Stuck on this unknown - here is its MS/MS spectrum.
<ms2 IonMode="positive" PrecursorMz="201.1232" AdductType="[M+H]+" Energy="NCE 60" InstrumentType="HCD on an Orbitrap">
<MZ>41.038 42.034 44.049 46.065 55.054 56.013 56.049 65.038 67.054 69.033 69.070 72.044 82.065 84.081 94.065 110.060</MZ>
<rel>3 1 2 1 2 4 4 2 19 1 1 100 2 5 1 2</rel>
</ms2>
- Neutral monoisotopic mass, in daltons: 200.1161
- What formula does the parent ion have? C9H17N2O3+
- What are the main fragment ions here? 84.081 C5H10N+, 72.044 C3H6NO+, 67.054 C5H7+, 56.049 C3H6N+, 56.013 C2H2NO+, 41.038 C3H5+
- m/z 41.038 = C3H5+
- The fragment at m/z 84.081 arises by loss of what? C4H7NO3
- Any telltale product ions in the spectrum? 84.081 = tetrahydropyridinium (piperidine type)
- Molecular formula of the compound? C9H16N2O3
- how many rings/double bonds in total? 3
- Which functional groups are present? carboxylic acid; urea; piperidine
- Top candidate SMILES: CN(C)C(=O)N1CCC(C(=O)O)CC1
